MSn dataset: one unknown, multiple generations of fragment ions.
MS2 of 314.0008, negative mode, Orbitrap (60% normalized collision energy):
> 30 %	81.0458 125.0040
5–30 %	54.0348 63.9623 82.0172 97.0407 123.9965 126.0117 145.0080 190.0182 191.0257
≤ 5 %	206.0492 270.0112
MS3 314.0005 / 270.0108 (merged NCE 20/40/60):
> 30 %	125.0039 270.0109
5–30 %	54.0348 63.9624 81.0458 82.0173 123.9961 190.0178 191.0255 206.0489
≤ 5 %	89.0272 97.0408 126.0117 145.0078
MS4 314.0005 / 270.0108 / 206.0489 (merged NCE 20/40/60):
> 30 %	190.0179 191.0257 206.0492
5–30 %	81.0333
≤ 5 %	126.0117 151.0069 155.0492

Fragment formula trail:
C11H9ClN3O4S-, minus CO2 gives C10H9ClN3O2S-
1. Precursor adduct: [M-H]-
2. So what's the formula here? C11H10ClN3O4S
3. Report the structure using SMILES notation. Cn1nccc1S(=O)(=O)Nc1ccc(Cl)cc1C(=O)O
